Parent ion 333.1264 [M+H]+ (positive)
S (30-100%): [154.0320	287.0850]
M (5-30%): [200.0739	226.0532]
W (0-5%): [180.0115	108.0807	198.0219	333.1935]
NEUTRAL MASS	332.1195
FORMULA	C17H20N2O3S
FRAGMENTS	287.0850 C15H15N2O2S+, 226.0532 C10H12NO3S+, 200.0739 C9H14NO2S+, 180.0115 C8H6NO2S+, 154.0320 C7H8NOS+
NEUTRAL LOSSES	C2H6O (ethanol) to 287.0850
GROUPS	ester; urea; benzene ring; thiophene
SMILES	CCOC(=O)c1c(NC(=O)Nc2ccccc2C)sc(C)c1C
INSTRUMENT	Orbitrap ID-X
COLLISION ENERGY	NCE 20
